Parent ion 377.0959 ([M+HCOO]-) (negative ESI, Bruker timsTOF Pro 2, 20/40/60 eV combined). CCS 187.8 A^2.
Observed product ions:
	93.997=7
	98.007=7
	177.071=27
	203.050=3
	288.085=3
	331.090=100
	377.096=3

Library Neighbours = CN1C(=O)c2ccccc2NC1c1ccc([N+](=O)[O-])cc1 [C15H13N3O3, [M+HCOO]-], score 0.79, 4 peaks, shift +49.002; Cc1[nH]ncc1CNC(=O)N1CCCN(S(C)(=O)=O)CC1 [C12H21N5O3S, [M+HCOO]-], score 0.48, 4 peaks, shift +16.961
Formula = C12H20N4O3S2
Fragments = 331.090 C12H19N4O3S2-, 203.050 C7H11N2O3S-, 177.071 C6H13N2O2S-, 98.007 C4H4NS-, 93.997 CH4NO2S-
Smiles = Cc1csc(CNC(=O)NC2CCCN(S(C)(=O)=O)C2)n1
